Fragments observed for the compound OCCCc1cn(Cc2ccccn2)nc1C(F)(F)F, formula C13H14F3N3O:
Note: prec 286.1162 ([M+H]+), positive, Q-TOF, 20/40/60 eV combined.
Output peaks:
m/e I ion
92.050 1.00 C6H6N+
286.117 0.92 C13H15F3N3O+
226.098 0.27 C13H12N3O+
240.075 0.14 C11H9F3N3+
268.106 0.13 C13H13F3N3+
65.039 0.11
248.100 0.06 C13H12F2N3+
238.079 0.04
246.104 0.04 C13H13FN3O+
218.073 0.04
